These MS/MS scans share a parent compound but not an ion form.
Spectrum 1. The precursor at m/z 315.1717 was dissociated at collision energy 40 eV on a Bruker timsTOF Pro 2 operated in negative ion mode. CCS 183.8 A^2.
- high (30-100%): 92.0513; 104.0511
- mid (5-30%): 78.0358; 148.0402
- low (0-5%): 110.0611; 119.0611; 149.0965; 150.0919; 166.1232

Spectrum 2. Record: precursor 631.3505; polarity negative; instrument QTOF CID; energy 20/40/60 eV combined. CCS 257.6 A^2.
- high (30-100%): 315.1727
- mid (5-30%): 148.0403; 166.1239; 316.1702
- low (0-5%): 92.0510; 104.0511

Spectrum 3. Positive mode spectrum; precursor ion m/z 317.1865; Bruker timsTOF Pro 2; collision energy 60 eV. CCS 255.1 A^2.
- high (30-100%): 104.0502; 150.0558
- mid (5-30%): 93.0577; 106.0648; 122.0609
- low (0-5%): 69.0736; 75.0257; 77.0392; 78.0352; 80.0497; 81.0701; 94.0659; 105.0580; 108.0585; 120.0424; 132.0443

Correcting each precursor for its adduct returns 316.1790 from 315.1717 as [M-H]-; 316.1789 from 631.3505 as [2M-H]-; 316.1792 from 317.1865 as [M+H]+.
What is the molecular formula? C18H24N2O3. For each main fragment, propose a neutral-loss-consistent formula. from the [2M-H]- precursor, 315.1727 C18H23N2O3-, 166.1239 C10H16NO-, 148.0403 C8H6NO2-, 104.0511 C7H6N-. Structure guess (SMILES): C(=C(C)C)C1C(C(=O)NC(Cc2ccncc2)C(=O)O)C1(C)C.
